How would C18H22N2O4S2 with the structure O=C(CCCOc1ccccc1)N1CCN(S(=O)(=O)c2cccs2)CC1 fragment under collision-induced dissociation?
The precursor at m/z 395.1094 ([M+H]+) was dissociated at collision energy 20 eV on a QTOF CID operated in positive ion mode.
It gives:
145.0659 3 C10H9O+
163.0763 15 C10H11O2+
233.0420 12
301.0681 100 C12H17N2O3S2+
395.1100 20 C18H23N2O4S2+
CCS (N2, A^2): 190.3
